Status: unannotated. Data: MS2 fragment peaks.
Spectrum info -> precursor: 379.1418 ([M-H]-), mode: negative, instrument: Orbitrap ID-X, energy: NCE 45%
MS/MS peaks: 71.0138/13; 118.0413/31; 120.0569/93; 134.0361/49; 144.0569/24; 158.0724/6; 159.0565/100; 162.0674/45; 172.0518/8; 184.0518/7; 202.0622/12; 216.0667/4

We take [M-H]-, so the intact neutral weighs 379.1418 + 1.0073 = 380.1491 Da.
Within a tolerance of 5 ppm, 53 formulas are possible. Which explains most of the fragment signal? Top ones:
C13H20N10O2S -0.2 ppm, 100%
C11H22FN8O4P +1.3 ppm, 97%
C17H21FN4O5 -1.4 ppm, 100%
C20H20N4O4 +1.6 ppm, 100%
Parsimony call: C20H20N4O4 (+1.6 ppm, RDBE 13) beats C13H20N10O2S, which covers the fragments equally but needs more heteroatom kinds.
Major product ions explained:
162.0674 C8H8N3O-, loss of C12H11NO3
159.0565 C9H7N2O-, loss of C11H12N2O3
134.0361 C6H4N3O-, loss of C14H15NO3
120.0569 C6H6N3-, loss of C14H13NO4
118.0413 C6H4N3-, loss of C14H15NO4
We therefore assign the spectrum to COc1ccccc1N1CC(C(=O)N2CCC(=O)Nc3ccncc32)CC1=O, a compound of formula C20H20N4O4.
